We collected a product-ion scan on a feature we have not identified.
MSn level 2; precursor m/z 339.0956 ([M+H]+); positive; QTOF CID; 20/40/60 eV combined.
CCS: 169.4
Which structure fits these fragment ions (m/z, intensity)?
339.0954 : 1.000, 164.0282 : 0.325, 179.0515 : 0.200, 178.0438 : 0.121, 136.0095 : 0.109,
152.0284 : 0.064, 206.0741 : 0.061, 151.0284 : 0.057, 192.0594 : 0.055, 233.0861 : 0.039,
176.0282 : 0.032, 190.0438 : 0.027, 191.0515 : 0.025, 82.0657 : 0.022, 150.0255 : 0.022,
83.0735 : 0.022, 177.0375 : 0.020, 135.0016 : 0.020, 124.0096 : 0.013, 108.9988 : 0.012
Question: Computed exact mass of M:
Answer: 338.0871
Question: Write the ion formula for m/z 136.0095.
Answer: C6H4N2S+
Question: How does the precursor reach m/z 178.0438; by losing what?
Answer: C6H11NO2S
Question: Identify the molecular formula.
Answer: C14H18N4O2S2
Question: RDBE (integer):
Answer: 8
Question: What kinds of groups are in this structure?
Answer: aniline nitrogen; sulfonamide; thiophene; pyrimidine
Question: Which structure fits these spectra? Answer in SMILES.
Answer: O=S(=O)(C1CC1)N1CCCN(c2ncnc3sccc23)CC1
Question: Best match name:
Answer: 1-(cyclopropanesulfonyl)-4-{thieno[2,3-d]pyrimidin-4-yl}-1,4-diazepane
